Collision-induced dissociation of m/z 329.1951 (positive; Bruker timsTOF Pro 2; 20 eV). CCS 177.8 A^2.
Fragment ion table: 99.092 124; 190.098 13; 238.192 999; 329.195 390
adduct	[M+Na]+
neutral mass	306.2056
formula	C16H26N4O2
precursor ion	C16H26N4NaO2+
fragments	238.192 C13H24N3O+; 99.092 C5H11N2+
groups	tertiary amine, urea, piperazine
smiles	CC1(CNC(=O)N2CCN(Cc3ccon3)CC2)CCCC1
